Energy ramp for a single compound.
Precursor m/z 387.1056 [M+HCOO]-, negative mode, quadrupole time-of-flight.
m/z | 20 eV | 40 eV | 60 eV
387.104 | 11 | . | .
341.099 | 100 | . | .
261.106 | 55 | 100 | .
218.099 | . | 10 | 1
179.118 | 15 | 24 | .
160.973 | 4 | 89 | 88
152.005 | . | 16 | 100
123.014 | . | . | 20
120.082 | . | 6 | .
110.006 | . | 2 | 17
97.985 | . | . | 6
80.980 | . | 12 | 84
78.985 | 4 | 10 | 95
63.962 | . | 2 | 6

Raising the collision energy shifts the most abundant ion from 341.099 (C15H21N2O3S2-) to 152.005 (C6H4N2OS-).
formula	C15H22N2O3S2
smiles	CS(=O)(=O)c1ccc(CNC(=O)NCC2CCCC23CC3)s1
name	1-[(5-methanesulfonylthiophen-2-yl)methyl]-3-({spiro[2.4]heptan-4-yl}methyl)urea
